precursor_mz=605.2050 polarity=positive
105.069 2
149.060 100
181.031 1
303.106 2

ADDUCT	[2M+H]+
FORMULA	C17H18O3S
SMILES	C(c1ccc(C)cc1)S(=O)Cc1cccc2c1OCCO2
INSTRUMENT	Bruker timsTOF Pro 2
COLLISION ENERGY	40 eV
CCS	240.8
